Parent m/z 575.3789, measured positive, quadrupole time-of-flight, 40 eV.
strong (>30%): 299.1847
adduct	[2M+Na]+
formula	C15H24N4O
precursor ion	C30H48N8NaO2+
fragments	299.1847 C15H24N4NaO+
